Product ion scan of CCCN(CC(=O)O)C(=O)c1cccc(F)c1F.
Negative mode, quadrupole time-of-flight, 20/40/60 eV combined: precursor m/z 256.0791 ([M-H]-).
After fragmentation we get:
strong (>30%): 93.0142 113.0216 149.0282 192.0824
medium (5-30%): 73.0077 256.0789
weak (<5%): 172.0764
